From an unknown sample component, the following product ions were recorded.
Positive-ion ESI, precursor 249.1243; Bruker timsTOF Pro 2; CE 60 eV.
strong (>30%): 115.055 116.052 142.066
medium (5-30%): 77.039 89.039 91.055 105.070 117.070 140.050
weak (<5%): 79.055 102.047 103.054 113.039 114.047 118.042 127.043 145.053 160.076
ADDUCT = [M+H]+
FORMULA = C13H16N2O3
SMILES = O=C(O)CCNC(=O)N1CCc2ccccc2C1
